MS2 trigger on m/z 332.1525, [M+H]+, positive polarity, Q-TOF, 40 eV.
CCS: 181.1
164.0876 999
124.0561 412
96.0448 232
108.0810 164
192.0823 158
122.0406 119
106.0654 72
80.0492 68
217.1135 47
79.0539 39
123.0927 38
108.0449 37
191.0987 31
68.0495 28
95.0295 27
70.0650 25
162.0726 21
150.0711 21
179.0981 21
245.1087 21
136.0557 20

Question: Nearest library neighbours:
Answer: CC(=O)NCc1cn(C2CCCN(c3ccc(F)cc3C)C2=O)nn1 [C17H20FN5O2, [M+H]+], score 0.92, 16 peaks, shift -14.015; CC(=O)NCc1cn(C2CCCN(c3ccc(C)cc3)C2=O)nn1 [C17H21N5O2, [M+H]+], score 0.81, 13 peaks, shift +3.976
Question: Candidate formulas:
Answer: C13H19F2N5O3 (-1.1 ppm), C16H18FN5O2 (+2.3 ppm), C15H22FNO6 (+6.4 ppm); 47 CHNOPSFCl formulas within 10 ppm
Question: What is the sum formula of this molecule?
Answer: C16H18FN5O2
Question: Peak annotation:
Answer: 192.0823 C11H11FNO+, 164.0876 C10H11FN+, 124.0561 C7H7FN+, 122.0406 C7H5FN+, 96.0448 C5H6NO+
Question: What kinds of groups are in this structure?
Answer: amide, lactam, benzene ring, aryl fluoride
Question: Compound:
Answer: N-({1-[1-(3-fluorophenyl)-2-oxopiperidin-3-yl]-1H-1,2,3-triazol-4-yl}methyl)acetamide
Question: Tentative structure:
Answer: CC(=O)NCc1cn(C2CCCN(c3cccc(F)c3)C2=O)nn1
